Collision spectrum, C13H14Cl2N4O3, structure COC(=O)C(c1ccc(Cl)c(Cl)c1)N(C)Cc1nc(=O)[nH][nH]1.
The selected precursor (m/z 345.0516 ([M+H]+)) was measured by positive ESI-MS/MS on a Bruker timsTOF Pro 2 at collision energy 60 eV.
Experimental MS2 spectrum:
dominant (> 30 %)	89.0387, 125.0154, 172.9558, 188.9869
intermediate (5–30 %)	98.0348
CCS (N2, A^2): 176.9
